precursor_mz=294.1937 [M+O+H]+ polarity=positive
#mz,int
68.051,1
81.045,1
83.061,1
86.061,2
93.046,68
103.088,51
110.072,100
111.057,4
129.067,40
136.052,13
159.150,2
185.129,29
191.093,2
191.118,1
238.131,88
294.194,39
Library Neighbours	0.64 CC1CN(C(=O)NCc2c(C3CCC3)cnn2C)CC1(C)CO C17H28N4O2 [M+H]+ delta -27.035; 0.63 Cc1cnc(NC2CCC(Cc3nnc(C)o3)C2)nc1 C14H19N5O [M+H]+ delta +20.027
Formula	C14H23N5O
Fragments	136.052 C6H6N3O+; 111.057 C5H7N2O+; 110.072 C5H8N3+; 93.046 C5H5N2+
Smiles	CC(C)(C)N1CCC(NC(=O)NCc2cnccn2)C1
Instrument	Bruker timsTOF Pro 2
Collision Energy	20/40/60 eV combined
Ccs	171.9
